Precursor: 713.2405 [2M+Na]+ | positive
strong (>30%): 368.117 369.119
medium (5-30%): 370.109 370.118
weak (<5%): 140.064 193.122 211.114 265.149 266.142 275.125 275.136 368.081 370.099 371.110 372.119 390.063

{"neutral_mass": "345.1259", "formula": "C16H19N5O2S", "rdbe": "10", "smiles": "C1CN(c2nc3cc(C)nn3c3ccccc23)CCC1S(N)(=O)=O", "name": "1-{2-methylpyrazolo[1,5-a]quinazolin-5-yl}piperidine-4-sulfonamide", "instrument": "Bruker timsTOF Pro 2", "collision_energy": "40 eV", "ccs": "237.2"}
